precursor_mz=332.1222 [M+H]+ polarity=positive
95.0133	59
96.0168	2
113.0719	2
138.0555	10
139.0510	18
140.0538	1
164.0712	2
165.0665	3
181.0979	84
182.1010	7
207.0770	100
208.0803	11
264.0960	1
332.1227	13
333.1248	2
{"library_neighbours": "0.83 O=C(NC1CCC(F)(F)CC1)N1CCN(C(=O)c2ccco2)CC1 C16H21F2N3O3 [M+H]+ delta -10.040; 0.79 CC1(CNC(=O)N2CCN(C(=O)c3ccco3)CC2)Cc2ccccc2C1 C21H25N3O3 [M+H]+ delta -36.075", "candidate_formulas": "C14H16F3N3O3 (+1.7 ppm), C12H27ClNO3PS (+3.5 ppm), C14H22ClN3O2S (+8.4 ppm); 57 CHNOPSFCl formulas within 10 ppm", "formula": "C14H16F3N3O3", "groups": "amide, urea, piperazine, furan, trifluoromethyl", "smiles": "O=C(NC1(C(F)(F)F)CC1)N1CCN(C(=O)c2ccco2)CC1", "instrument": "Bruker timsTOF Pro 2", "collision_energy": "20 eV", "ccs": "164.8"}
